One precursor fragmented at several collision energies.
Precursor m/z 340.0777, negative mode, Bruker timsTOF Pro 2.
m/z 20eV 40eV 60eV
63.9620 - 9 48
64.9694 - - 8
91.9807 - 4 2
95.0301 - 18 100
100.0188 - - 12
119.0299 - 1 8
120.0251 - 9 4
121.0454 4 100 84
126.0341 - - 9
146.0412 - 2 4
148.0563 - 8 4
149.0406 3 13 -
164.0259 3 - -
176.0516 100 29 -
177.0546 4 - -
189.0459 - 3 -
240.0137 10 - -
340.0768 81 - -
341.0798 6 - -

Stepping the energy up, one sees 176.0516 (C10H7FNO-) lose its lead to 95.0301 (C6H4F-).
ADDUCT: [M-H]-
FRAGMENTS: 176.0516 C10H7FNO-, 95.0301 C6H4F-, 63.9620 O2S-
FORMULA: C14H16FN3O4S
SMILES: CN(C)C(=O)CNS(=O)(=O)Cc1cc(-c2ccc(F)cc2)no1
